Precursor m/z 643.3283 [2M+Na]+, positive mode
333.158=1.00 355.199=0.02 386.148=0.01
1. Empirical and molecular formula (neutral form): C16H23FN2O3
2. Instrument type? Bruker timsTOF Pro 2
3. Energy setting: stepped 20/40/60 eV
4. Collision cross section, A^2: 249.7
